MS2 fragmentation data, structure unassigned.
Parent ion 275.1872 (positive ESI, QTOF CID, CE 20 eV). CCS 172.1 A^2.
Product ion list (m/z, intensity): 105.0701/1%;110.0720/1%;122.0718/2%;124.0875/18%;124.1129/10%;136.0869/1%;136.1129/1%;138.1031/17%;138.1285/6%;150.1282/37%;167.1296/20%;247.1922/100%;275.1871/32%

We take [M+H]+, so the intact neutral weighs 275.1872 - 1.0073 = 274.1799 Da.
Filtering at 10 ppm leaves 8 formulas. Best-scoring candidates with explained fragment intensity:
C15H22N4O +2.1 ppm, 100%
C12H23FN4O2 -2.1 ppm, 51%
C14H26O5 +6.9 ppm, 47%
C8H19FN10 +7.7 ppm, 51%
Peak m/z 247.1922 is consistent with C14H23N4+, a subformula of C15H22N4O but not of C8H19FN10.
The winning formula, C15H22N4O, shows a +2.1 ppm deviation and RDBE 7.
Fragment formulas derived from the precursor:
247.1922 C14H23N4+, loss of carbon monoxide (CO)
167.1296 C8H15N4+, loss of C7H8O
150.1282 C10H16N+, loss of C5H7N3O
138.1031 C7H12N3+, loss of C8H11NO
124.0875 C6H10N3+, loss of C9H13NO
For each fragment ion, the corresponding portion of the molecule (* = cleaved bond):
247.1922 *CN(CCN(*)c1cnn(C)c1)CC1CC=CCC1
150.1282 *CCN(C*)CC1CC=CCC1
124.0875 *CCN(*)c1cnn(C)c1
Output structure N1(c2cnn(C)c2)CCN(CC2CC=CCC2)CC1=O, formula C15H22N4O.
